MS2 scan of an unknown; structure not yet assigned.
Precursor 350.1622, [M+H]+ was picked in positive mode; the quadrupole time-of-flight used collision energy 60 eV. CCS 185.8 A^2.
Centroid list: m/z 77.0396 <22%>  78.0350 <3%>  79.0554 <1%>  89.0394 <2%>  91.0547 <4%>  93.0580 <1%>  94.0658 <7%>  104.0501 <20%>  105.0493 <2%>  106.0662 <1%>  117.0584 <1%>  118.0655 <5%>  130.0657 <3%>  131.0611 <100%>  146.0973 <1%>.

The [M+H]+ assignment implies a neutral mass of 350.1622 - 1.0073 = 349.1549 Da.
Mass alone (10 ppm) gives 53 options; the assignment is C19H19N5O2, error +3.0 ppm, RDBE 13.
Main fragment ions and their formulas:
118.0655 C8H8N+, loss of C11H12N4O2
104.0501 C7H6N+, loss of C12H14N4O2
94.0658 C6H8N+, loss of C13H12N4O2
91.0547 C7H7+, loss of C12H13N5O2; benzyl/tropylium
78.0350 C5H4N+, loss of C14H16N4O2
77.0396 C6H5+, loss of C13H15N5O2; phenyl
Putative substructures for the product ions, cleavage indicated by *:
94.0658 *N(*)c1ccccc1
91.0547 *Cc1ccc(*)cc1
77.0396 *c1ccccc1
Assigned: N-(oxolan-3-yl)-N-phenyl-2-[4-(1H-1,2,3,4-tetrazol-1-yl)phenyl]acetamide / C19H19N5O2 / O=C(Cc1ccc(-n2cnnn2)cc1)N(c1ccccc1)C1CCOC1
